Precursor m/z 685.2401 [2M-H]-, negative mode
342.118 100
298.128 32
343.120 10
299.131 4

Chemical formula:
C19H21NO3S
Which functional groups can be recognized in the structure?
carboxylic acid, amide, benzene ring, thiophene
Molecule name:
3-[1-(2,5-dimethylthiophene-3-carbonyl)-1,2,3,4-tetrahydroquinolin-3-yl]propanoic acid
Putative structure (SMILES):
Cc1cc(C(=O)N2CC(CCC(=O)O)Cc3ccccc32)c(C)s1
Instrument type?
Bruker timsTOF Pro 2
Collision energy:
40 eV
CCS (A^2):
253.9
